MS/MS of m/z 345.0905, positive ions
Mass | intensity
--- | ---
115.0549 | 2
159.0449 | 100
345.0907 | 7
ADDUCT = [M+H]+
CANDIDATE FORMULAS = C17H16N2O4S (+0.4 ppm), C12H19F2O7P (-1.2 ppm), C12H23Cl2N2O3P (+2.6 ppm); 100 CHNOPSFCl formulas within 10 ppm
FORMULA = C17H16N2O4S
SMILES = O(CC)C(=O)c1csc(CNC(=O)C2=Cc3ccccc3OC2)n1
INSTRUMENT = Bruker timsTOF Pro 2
COLLISION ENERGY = 20 eV
CCS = 184.6
